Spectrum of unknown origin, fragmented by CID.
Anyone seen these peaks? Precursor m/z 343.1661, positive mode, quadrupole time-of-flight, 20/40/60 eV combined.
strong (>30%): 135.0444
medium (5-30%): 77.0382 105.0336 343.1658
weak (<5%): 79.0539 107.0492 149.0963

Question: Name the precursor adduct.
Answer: [M+H]+
Question: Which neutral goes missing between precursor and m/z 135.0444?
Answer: C11H16N2O2
Question: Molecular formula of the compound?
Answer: C19H22N2O4
Question: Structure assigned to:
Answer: 3-[(1,3-dioxaindan-5-yl)methyl]-1-{[3-(propan-2-yloxy)phenyl]methyl}urea
Question: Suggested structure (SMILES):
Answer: CC(C)Oc1cccc(CNC(=O)NCc2ccc3c(c2)OCO3)c1
